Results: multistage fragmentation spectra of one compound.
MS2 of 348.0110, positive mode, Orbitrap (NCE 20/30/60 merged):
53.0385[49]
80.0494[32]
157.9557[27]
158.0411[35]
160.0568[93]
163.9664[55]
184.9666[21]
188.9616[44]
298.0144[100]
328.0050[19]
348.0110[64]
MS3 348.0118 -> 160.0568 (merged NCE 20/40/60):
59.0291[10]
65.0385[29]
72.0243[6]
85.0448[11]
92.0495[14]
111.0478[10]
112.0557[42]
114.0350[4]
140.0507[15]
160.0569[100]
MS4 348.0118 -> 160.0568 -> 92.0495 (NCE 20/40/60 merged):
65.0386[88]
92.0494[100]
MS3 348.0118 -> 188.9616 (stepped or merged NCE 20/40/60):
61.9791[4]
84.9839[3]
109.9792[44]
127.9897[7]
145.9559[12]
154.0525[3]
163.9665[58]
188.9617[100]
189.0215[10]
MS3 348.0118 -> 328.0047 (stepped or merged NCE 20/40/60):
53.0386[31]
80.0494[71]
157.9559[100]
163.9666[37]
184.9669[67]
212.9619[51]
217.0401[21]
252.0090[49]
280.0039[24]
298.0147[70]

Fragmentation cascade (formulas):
C13H10Cl2F2N3O2+ -(C6H2Cl2N2O)-> C7H8F2NO+ -(CH2F2O)-> C6H6N+
C13H10Cl2F2N3O2+ -(C7H7F2NO)-> C6H3Cl2N2O+
C13H10Cl2F2N3O2+ -(FH)-> C13H9Cl2FN3O2+
ADDUCT	[M+H]+
FORMULA	C13H9Cl2F2N3O2
SMILES	O=C(Nc1ncc(Cl)cc1Cl)c1oc(C2CC2)nc1C(F)F
